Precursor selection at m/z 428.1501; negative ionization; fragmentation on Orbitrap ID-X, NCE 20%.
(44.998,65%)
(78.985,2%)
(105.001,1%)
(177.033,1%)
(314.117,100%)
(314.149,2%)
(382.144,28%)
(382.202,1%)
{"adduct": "[M+HCOO]-", "candidate_formulas": "C25H21NO3 (-0.6 ppm), C17H25N3O5S (+1.1 ppm), C14H23F6NO4 (-3.2 ppm), C15H30NO6PS (-3.3 ppm); 46 CHNOPSFCl formulas within 5 ppm", "formula": "C17H25N3O5S", "neutral_losses": "CH2O2 (formic acid from the adduct) to 382.144", "smiles": "O=C(NCCN1CCS(=O)(=O)CC1)C1CCCCN1C(=O)c1ccco1"}
